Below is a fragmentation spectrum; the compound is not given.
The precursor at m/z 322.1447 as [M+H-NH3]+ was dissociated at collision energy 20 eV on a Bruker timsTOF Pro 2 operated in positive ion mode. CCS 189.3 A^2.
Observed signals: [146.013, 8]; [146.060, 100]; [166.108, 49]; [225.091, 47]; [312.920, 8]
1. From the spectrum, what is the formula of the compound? C20H22N2O3
2. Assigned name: 1-[4-(1-phenylethoxy)benzoyl]pyrrolidine-2-carboxamide
3. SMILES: CC(Oc1ccc(C(=O)N2CCCC2C(N)=O)cc1)c1ccccc1
